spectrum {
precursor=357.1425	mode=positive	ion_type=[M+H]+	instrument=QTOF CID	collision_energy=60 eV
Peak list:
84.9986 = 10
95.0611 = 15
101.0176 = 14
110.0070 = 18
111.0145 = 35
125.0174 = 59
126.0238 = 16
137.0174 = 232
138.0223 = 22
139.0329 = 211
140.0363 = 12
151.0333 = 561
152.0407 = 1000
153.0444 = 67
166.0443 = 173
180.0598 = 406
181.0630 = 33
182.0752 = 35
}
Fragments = 180.0598 C8H10N3S+, 152.0407 C7H8N2S+, 151.0333 C7H7N2S+, 139.0329 C6H7N2S+, 137.0174 C6H5N2S+
Formula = C15H24N4O2S2
Smiles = Cc1nc2sccn2c1CN(C)S(=O)(=O)N(C)C1CCCCC1
